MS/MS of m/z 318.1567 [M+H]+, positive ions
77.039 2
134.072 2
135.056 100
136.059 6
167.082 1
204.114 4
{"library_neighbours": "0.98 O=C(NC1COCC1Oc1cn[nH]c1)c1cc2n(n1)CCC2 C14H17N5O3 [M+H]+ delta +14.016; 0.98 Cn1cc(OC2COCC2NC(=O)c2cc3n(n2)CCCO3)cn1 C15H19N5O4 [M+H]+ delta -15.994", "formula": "C15H19N5O3", "fragments": "204.114 C11H14N3O+, 135.056 C7H7N2O+", "rdbe": "9", "groups": "amide; pyrazole", "smiles": "Cn1cc(OC2COCC2NC(=O)c2cc3n(n2)CCC3)cn1", "instrument": "Bruker timsTOF Pro 2", "collision_energy": "40 eV", "ccs": "171.8"}
